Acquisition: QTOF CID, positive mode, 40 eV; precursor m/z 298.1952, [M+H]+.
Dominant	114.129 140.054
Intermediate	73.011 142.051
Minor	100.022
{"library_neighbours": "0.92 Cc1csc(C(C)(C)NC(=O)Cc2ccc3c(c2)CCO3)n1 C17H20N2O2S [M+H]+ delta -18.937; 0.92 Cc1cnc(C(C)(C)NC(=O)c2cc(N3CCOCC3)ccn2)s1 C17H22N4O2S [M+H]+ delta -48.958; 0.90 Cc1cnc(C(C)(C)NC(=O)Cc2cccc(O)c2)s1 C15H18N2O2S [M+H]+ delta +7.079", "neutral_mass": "297.1875", "formula": "C15H27N3OS", "precursor_ion": "C15H28N3OS+", "rdbe": "4", "smiles": "CNC(CC(C)(C)C)C(=O)NC(C)(C)c1ncc(C)s1"}
